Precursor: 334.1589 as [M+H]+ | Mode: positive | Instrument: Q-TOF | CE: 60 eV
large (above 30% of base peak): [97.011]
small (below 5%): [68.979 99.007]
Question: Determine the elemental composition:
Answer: C17H23N3O2S
Question: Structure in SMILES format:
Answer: Cc1noc(C)c1CC(=O)N1CCCN(Cc2cccs2)CC1
